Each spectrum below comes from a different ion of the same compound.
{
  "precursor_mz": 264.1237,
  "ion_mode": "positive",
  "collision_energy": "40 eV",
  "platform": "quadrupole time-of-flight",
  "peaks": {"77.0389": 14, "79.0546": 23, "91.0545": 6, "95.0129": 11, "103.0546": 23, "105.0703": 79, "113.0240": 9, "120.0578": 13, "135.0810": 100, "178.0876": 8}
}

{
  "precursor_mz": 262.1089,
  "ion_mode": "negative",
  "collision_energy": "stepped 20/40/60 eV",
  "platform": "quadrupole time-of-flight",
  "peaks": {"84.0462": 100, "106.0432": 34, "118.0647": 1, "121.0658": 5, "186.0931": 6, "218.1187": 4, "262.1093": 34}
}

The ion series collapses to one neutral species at 263.1164 from 264.1237 as [M+H]+; 263.1162 from 262.1089 as [M-H]-.
What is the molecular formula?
C14H17NO4
Which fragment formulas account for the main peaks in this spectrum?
from the [M-H]- precursor, 218.1187 C13H16NO2-; 186.0931 C12H12NO-; 121.0658 C8H9O-; 106.0432 C7H6O-; 84.0462 C4H6NO-
Deduced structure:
O=C(NCCc1ccccc1OC)C1(C(=O)O)CC1
Proper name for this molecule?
1-{[2-(2-methoxyphenyl)ethyl]carbamoyl}cyclopropane-1-carboxylic acid
